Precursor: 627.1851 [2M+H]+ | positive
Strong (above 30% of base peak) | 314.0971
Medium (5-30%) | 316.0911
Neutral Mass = 313.0885
Formula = C16H15N3O2S
Instrument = Bruker timsTOF Pro 2
Collision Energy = 40 eV
Ccs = 250.6
